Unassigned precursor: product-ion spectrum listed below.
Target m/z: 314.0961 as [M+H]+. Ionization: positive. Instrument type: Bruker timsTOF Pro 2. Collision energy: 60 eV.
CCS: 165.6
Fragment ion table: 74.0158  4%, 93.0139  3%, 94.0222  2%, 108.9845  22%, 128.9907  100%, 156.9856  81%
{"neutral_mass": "313.0881", "precursor_ion": "C15H18ClFNO3+", "fragments": "156.9856 C7H3ClFO+, 128.9907 C6H3ClF+", "formula": "C15H17ClFNO3", "rdbe": "7", "groups": "carboxylic acid, amide, benzene ring, piperidine, aryl fluoride, aryl chloride", "smiles": "O=C(O)CCC1CCCCN1C(=O)c1ccc(Cl)cc1F"}
